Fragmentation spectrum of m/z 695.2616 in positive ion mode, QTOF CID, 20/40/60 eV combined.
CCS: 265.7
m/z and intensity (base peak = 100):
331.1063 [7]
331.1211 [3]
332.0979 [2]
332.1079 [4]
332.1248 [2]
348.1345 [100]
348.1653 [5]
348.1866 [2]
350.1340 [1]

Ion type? [2M+H]+
Elemental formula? C20H17N3O3
Elemental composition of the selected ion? C40H35N6O6+
Assigned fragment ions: 348.1345 C20H18N3O3+; 331.1063 C20H15N2O3+
Which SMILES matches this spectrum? Cc1c(NC(=O)c2cccc(Oc3ccncc3)c2)cccc1C(N)=O
